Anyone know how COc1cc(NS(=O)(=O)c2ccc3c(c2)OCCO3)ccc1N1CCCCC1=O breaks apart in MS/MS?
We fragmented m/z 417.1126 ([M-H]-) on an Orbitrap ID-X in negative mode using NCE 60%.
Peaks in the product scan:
peak_mz | I | Ion
----- | ----- | -----
95.0139 | 61 | 
199.0074 | 19 | C8H7O4S-
212.0363 | 22 | 
282.1005 | 22 | 
283.0854 | 24 | 
297.1249 | 30 | 
310.0953 | 32 | 
319.0403 | 96 | C14H11N2O5S-
325.1203 | 85 | 
331.0407 | 100 | C15H11N2O5S-
346.0276 | 22 | C15H10N2O6S-
